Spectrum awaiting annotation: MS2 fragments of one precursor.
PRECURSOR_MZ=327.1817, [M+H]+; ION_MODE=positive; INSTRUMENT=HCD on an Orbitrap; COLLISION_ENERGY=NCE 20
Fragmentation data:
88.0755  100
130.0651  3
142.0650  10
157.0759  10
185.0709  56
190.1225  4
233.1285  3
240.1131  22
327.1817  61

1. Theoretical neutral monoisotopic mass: 326.1743
2. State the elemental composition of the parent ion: C18H23N4O2+
3. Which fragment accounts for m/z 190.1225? C12H16NO+
4. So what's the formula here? C18H22N4O2
5. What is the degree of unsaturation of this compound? 10
6. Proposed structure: c1ccccc1C(CNc1oc(CC)nc1C#N)N1CCOCC1
